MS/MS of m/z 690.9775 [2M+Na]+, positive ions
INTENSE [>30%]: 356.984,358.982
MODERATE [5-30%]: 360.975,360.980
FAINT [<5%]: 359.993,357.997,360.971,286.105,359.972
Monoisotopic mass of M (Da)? 333.9946. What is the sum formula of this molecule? C12H12Cl2N2O3S. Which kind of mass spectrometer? Bruker timsTOF Pro 2. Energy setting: 20 eV. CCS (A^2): 247.2.
